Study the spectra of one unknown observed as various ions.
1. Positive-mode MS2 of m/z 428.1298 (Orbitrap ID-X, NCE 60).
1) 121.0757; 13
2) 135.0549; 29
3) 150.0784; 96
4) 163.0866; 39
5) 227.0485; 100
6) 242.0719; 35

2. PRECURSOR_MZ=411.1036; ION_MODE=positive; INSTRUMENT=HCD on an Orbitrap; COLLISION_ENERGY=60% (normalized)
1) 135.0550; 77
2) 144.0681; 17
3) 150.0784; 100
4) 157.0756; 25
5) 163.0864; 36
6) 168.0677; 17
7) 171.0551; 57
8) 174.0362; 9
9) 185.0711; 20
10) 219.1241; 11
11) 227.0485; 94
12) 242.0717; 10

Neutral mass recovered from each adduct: 410.0960 from 428.1298 as [M+NH4]+, 410.0963 from 411.1036 as [M+H]+.
Formula: C18H22N2O5S2
Fragments: from the [M+NH4]+ precursor, 227.0485 C9H11N2O3S+; 163.0866 C9H11N2O+; 150.0784 C8H10N2O+; 135.0549 C7H7N2O+; 121.0757 C7H9N2+
Smiles: COc1ccc(N2CCCS2(=O)=O)cc1NS(=O)(=O)c1ccc(C)cc1C
